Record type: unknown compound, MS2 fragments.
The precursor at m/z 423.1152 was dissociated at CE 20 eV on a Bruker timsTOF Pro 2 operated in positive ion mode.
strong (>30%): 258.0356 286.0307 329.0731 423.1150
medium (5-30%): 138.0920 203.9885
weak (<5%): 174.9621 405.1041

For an [M+H]+ ion, the uncharged species has mass 423.1152 - 1.0073 = 422.1079 Da.
10 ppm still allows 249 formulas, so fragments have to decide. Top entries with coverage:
C18H22N4O4S2 -0.8 ppm, 100%
C14H19FN4O10 -1.4 ppm, 100%
C20H23ClN2O4S +2.9 ppm, 100%
The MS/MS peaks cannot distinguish C20H23ClN2O4S from C18H22N4O4S2. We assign C20H23ClN2O4S (+2.9 ppm error, RDBE 10).
Reading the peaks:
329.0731 C14H18ClN2O3S+, loss of C6H6O
286.0307 C12H13ClNO3S+, loss of C8H11NO
258.0356 C11H13ClNO2S+, loss of C9H11NO2
203.9885 C7H7ClNO2S+, loss of C13H17NO2
138.0920 C8H12NO+, loss of C12H12ClNO3S
Identified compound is 1-(4-chlorobenzenesulfonyl)-N-(2-phenoxyethyl)piperidine-4-carboxamide; C20H23ClN2O4S; O=C(NCCOc1ccccc1)C1CCN(S(=O)(=O)c2ccc(Cl)cc2)CC1
